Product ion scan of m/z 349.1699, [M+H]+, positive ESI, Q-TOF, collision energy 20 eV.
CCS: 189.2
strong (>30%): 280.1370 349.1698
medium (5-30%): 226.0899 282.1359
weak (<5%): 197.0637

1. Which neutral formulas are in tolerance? C17H24N4O2S (+1.8 ppm), C15H26FN2O4P (+3.5 ppm), C18H25N2O3P (+6.7 ppm), C12H22F2N8S (-8.6 ppm); 58 CHNOPSFCl formulas within 10 ppm
2. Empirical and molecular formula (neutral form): C17H24N4O2S
3. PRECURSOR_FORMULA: C17H25N4O2S+
4. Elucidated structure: S(=O)(=O)(c1ccc(C(C)(C)C)cc1)N1CCCC(n2cncn2)C1
